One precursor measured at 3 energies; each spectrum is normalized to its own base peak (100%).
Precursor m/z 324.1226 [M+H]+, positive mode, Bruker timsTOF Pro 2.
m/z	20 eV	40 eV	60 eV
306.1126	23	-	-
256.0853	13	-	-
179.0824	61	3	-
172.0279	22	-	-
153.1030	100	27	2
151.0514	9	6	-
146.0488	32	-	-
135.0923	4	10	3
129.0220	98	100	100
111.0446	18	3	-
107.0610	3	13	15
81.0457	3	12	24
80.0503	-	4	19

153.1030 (C8H13N2O+) dominates at low energy and 129.0220 (C5H6ClN2+) at high energy.
1. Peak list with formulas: 306.1126 C14H17ClN5O+, 256.0853 C11H15ClN3O2+, 179.0824 C9H11N2O2+, 172.0279 C6H7ClN3O+, 153.1030 C8H13N2O+, 146.0488 C5H9ClN3+, 129.0220 C5H6ClN2+, 111.0446 C6H7O2+
2. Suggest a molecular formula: C14H18ClN5O2
3. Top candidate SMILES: Cn1cc(Cl)c(CNC(=O)C2CCCOC2c2cn[nH]c2)n1
4. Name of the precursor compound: (2R,3R)-N-[(4-chloro-1-methyl-1H-pyrazol-3-yl)methyl]-2-(1H-pyrazol-4-yl)oxane-3-carboxamide
